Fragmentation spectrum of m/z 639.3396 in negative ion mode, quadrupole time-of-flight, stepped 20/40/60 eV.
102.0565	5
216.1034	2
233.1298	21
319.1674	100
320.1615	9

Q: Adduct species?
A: [2M-H]-
Q: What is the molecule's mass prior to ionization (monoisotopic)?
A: 320.1736
Q: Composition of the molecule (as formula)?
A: C17H24N2O4
Q: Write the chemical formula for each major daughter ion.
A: 319.1674 C17H23N2O4-; 233.1298 C13H17N2O2-; 102.0565 C4H8NO2-
Q: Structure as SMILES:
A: Cc1cccc(C(=O)NC(C(=O)NCC(C)C(=O)O)C(C)C)c1
